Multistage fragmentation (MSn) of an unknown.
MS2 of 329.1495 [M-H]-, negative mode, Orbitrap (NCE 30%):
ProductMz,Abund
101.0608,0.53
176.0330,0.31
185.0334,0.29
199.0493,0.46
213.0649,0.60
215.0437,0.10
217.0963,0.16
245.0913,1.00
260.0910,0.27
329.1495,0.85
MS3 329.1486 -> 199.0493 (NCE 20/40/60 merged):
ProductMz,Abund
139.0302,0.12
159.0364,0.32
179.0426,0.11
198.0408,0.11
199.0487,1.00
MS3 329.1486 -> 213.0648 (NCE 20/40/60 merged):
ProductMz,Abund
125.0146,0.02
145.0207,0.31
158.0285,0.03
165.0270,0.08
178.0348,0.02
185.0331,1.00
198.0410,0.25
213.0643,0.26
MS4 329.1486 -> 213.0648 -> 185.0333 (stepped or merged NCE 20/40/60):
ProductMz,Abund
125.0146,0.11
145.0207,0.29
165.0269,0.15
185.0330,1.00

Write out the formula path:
C16H20F3N2O2- -(C7H14O2)-> C9H6F3N2-
C16H20F3N2O2- -(C6H12O2)-> C10H8F3N2- -(C2H4)-> C8H4F3N2-
Which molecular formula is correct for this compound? C16H21F3N2O2. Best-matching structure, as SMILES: CC(C)CC(=O)Nc1cc(C(F)(F)F)ccc1N1CCOCC1. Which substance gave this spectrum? 3-methyl-N-[2-morpholin-4-yl-5-(trifluoromethyl)phenyl]butanamide.
